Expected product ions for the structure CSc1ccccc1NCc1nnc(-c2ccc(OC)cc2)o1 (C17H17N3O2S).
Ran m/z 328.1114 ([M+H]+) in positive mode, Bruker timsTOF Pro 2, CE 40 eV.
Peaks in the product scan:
mz,intensity
137.0302,100
135.0451,60
152.0538,45
136.0225,39
177.0667,14
118.0659,13
91.0551,5
